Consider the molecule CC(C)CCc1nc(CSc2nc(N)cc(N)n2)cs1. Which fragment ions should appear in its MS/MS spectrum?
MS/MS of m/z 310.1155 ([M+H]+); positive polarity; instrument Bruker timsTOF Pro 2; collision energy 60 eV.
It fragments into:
# above 30% of base peak
70.9951
# 5-30%
79.0543,81.0700,112.0221 [C5H6NS+],125.0296 [C6H7NS+]
# below 5%
98.0968,168.0858
